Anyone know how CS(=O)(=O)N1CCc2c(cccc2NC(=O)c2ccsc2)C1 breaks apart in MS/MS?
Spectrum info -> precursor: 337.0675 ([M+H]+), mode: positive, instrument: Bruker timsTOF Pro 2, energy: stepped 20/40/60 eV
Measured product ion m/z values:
110.9910 (957) "C5H3OS+"
128.0502 (73) "C9H6N+"
130.0657 (108) "C9H8N+"
145.0765 (78) "C9H9N2+"
158.0610 (230) "C10H8NO+"
257.0746 (72) "C14H13N2OS+"
319.0569 (62) "C15H15N2O2S2+"
337.0687 (1000) "C15H17N2O3S2+"
